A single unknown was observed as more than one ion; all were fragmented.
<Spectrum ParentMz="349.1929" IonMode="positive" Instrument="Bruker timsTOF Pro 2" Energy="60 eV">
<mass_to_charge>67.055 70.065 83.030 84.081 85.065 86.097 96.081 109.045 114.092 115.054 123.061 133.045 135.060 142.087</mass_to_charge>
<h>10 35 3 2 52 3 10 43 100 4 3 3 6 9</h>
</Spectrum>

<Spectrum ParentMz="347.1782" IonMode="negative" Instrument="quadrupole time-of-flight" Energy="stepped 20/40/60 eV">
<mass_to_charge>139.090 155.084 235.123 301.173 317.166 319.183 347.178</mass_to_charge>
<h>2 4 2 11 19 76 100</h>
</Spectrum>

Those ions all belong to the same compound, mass 348.1856 from 349.1929 as [M+H]+, 348.1855 from 347.1782 as [M-H]-.
formula	C19H25FN2O3
fragments	from the [M-H]- precursor, 319.183 C18H24FN2O2-; 317.166 C18H22FN2O2-; 301.173 C18H22FN2O-
name	N-({1-[(4-fluorophenyl)methyl]cyclopropyl}methyl)-2-(3-hydroxy-2-oxoazepan-1-yl)acetamide
smiles	O=C(CN1CCCCC(O)C1=O)NCC1(Cc2ccc(F)cc2)CC1
